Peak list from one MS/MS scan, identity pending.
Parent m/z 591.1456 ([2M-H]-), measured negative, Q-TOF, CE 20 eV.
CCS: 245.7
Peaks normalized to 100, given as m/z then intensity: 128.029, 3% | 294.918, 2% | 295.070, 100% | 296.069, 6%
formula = C12H16N4OS2
name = 3-(5-ethyl-1,3,4-thiadiazol-2-yl)-1-[2-(thiophen-2-yl)propan-2-yl]urea
smiles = CCc1nnc(NC(=O)NC(C)(C)c2cccs2)s1
